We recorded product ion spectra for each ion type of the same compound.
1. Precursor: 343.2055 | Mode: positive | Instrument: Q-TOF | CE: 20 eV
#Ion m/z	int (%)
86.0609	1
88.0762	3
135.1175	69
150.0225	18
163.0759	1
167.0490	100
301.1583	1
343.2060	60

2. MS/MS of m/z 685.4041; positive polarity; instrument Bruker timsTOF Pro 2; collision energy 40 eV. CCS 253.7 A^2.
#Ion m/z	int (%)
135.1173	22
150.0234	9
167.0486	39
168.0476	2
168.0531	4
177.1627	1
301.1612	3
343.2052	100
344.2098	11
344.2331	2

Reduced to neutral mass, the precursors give 342.1982 from 343.2055 as [M+H]+, 342.1984 from 685.4041 as [2M+H]+.
Proposed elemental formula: C17H30N2O3S
Top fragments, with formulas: from the [M+H]+ precursor, 150.0225 C4H8NO3S+, 135.1175 C10H15+
SMILES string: C12(C(CC)NS(=O)(=O)N3CCOCC3)CC3CC(CC(C3)C1)C2
